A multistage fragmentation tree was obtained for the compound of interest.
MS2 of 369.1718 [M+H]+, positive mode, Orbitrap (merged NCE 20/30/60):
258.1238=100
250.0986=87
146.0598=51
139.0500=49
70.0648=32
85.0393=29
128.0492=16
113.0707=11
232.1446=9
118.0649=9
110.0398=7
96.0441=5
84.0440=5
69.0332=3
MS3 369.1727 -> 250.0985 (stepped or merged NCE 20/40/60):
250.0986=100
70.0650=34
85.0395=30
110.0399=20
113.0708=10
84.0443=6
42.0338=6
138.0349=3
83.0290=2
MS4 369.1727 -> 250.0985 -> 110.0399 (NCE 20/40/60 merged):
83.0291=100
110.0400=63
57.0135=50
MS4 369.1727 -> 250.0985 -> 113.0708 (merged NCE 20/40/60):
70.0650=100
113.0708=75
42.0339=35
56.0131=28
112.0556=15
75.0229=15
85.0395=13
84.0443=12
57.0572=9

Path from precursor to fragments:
C20H22FN4O2+ -(C8H9N)-> C12H13FN3O2+ -(C6H8N2O2)-> C6H5FN+
C20H22FN4O2+ -(C8H9N)-> C12H13FN3O2+ -(C7H4FNO)-> C5H9N2O+
Question: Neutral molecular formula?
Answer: C20H21FN4O2
Question: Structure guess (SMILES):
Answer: C(=O)(N1CCC(NC(=O)Nc2ccc(F)cc2)C1)N1CCc2ccccc21
